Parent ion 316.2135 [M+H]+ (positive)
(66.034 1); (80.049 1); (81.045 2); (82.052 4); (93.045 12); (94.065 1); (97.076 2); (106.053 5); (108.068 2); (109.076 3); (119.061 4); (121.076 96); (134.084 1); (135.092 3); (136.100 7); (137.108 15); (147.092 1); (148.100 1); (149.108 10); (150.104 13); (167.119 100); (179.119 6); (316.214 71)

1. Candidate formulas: C17H25N5O (+1.0 ppm), C17H33NS2 (+2.5 ppm), C16H30ClN3O (-4.8 ppm), C17H30FNOS (+9.5 ppm); 11 CHNOPSFCl formulas within 10 ppm
2. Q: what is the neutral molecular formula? C17H25N5O
3. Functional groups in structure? secondary amine, imidazole
4. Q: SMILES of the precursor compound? CCn1ccnc1C1OCCC1CNC(C)c1nccnc1C
5. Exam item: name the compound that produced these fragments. {[(2R,3S)-2-(1-ethyl-1H-imidazol-2-yl)oxolan-3-yl]methyl}[1-(3-methylpyrazin-2-yl)ethyl]amine
6. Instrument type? Bruker timsTOF Pro 2
7. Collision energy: stepped 20/40/60 eV
8. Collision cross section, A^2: 175.7
